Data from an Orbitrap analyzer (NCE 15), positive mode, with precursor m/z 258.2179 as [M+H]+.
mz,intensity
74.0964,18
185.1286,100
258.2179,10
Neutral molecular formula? C13H27N3O2. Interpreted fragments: 185.1286 C9H17N2O2+; 74.0964 C4H12N+. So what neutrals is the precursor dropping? C4H11N (diethylamine) to 185.1286. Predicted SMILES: CCN(CC)C(=O)NCC1(COC)CCNCC1.
